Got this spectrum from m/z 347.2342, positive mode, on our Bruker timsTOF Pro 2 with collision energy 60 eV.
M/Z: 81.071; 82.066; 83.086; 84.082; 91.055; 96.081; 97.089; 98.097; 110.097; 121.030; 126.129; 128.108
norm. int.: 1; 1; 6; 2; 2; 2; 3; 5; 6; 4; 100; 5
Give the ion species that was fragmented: [M+H]+
Neutral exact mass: 346.2256
What's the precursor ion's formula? C20H31N2O3+
Can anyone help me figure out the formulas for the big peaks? 128.108 C7H14NO+; 126.129 C8H16N+; 121.030 C7H5O2+; 110.097 C7H12N+; 98.097 C6H12N+; 97.089 C6H11N+; 83.086 C6H11+
Give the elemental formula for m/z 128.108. C7H14NO+
What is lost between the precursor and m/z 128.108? C13H17NO2
Composition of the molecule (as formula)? C20H30N2O3
RDBE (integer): 7
Resolved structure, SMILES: CC1CCCCN1CCOc1ccccc1C(=O)N1CCCC(O)C1
